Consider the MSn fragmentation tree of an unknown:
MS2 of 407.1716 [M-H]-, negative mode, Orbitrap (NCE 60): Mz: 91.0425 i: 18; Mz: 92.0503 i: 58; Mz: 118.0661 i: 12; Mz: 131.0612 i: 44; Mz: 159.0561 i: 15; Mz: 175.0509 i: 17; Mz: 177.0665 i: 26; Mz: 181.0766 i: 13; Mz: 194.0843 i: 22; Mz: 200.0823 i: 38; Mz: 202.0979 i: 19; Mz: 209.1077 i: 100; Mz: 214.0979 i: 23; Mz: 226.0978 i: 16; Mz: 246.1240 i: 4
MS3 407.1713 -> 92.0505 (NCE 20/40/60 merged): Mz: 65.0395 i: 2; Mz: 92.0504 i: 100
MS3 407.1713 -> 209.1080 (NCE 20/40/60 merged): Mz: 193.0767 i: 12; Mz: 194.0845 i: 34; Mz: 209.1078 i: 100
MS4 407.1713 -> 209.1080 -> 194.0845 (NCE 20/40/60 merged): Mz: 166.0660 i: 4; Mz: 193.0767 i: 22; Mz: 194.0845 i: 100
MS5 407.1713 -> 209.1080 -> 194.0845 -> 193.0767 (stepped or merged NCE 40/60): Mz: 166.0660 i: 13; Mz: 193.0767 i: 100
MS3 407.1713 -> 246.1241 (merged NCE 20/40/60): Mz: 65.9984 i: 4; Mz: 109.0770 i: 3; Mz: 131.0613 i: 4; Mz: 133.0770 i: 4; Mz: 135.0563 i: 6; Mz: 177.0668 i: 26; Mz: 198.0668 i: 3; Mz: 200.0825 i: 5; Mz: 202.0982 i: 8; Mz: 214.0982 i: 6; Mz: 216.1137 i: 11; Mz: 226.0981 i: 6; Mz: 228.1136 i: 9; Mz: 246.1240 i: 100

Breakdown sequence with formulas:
C22H23N4O4- -(C16H17N3O4)-> C6H6N-
C22H23N4O4- -(C9H7NO2)-> C13H16N3O2-
FORMULA	C22H24N4O4
SMILES	Cc1cc(C(C)Nc2ccccc2C(=O)O)c2nc(N3CCOCC3)cc(=O)n2c1
